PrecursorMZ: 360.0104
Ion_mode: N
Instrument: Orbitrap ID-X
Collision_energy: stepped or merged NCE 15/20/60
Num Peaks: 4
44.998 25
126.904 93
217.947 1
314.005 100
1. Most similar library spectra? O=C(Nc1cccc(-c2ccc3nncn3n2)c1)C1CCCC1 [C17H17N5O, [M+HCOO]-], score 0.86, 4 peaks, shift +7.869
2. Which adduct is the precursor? [M+HCOO]-
3. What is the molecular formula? C12H14INO
4. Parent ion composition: C13H15INO3-
5. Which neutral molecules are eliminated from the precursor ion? CH2O2 (formic acid from the adduct) to 314.005
6. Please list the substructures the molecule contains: amide; benzene ring
7. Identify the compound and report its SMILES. O=C(Nc1ccc(I)cc1)C1CCCC1
